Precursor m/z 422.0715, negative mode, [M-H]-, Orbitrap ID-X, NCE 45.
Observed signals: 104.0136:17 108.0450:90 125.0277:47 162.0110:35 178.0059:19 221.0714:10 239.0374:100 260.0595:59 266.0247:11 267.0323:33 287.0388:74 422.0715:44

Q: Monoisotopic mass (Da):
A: 423.0786
Q: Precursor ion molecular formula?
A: C22H14ClFN3O3-
Q: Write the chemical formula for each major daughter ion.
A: 287.0388 C15H9ClFN2O-, 239.0374 C14H8ClN2-, 108.0450 C6H6NO-
Q: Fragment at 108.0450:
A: C6H6NO-
Q: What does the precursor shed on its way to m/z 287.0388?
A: C7H5NO2
Q: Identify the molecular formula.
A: C22H15ClFN3O3
Q: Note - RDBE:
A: 16
Q: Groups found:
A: amide, benzene ring, pyridine, aryl fluoride, aryl chloride
Q: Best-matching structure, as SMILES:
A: Cc1ccc(C(=O)Nc2ccc(Oc3ccnc4cc(Cl)ccc34)c(F)c2)c(=O)[nH]1
